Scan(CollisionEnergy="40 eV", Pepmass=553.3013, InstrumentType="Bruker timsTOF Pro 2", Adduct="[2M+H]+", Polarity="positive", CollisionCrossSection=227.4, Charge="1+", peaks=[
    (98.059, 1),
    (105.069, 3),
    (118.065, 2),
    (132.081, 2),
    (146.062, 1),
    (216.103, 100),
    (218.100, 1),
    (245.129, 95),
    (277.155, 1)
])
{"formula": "C15H20N2O3", "precursor_ion": "C30H41N4O6+", "fragments": "245.129 C14H17N2O2+; 216.103 C13H14NO2+; 105.069 C8H9+", "smiles": "COCc1ccccc1CNC(=O)C1(C)CNC(=O)C1"}
